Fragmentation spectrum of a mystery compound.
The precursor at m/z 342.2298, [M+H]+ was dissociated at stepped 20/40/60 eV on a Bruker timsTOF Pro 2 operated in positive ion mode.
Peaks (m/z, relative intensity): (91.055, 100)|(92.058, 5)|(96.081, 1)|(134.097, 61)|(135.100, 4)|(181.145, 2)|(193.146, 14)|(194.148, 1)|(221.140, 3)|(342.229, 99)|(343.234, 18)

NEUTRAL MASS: 341.2216
PRECURSOR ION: C19H28N5O+
FRAGMENTS: 193.146 C10H17N4+, 134.097 C9H12N+, 91.055 C7H7+
DIAGNOSTIC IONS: 91.055 = benzyl/tropylium
FORMULA: C19H27N5O
RDBE: 9
GROUPS: amide; tertiary amine; benzene ring; piperidine
NAME: 2-[benzyl(methyl)amino]-1-[4-(4-ethyl-4H-1,2,4-triazol-3-yl)piperidin-1-yl]ethan-1-one
SMILES: CCn1cnnc1C1CCN(C(=O)CN(C)Cc2ccccc2)CC1
